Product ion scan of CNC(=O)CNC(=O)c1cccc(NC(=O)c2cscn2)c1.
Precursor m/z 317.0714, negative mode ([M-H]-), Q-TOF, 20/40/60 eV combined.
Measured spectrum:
83.9917/25 "C3H2NS-"
113.0355/19 "C4H5N2O2-"
118.0301/5 "C7H4NO-"
175.0506/3 "C9H7N2O2-"
201.0319/3 "C10H5N2O3-"
232.0736/100 "C11H10N3O3-"
317.0723/99 "C14H13N4O3S-"
CCS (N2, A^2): 173.3
